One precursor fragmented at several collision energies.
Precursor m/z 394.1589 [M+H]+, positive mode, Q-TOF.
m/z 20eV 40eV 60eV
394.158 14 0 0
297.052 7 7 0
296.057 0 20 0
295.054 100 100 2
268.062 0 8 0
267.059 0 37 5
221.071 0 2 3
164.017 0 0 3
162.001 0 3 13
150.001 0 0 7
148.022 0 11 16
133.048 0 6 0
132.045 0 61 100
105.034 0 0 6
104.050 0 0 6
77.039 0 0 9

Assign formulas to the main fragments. 295.054 C16H11N2O2S+; 267.059 C15H11N2OS+; 162.001 C8H4NOS+. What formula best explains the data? C22H23N3O2S. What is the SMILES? O=C(CSc1nc2ccccc2c(=O)n1-c1ccccc1)NC1CCCCC1.
